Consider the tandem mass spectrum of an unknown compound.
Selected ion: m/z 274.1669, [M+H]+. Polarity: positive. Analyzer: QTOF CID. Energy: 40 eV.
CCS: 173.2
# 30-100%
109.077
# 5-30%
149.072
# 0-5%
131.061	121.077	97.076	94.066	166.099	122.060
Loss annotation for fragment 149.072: C6H11N3. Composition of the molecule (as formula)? C14H19N5O. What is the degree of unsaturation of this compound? 8. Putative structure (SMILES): Cc1c(CNC(=O)c2cncnc2C(C)C)cnn1C.
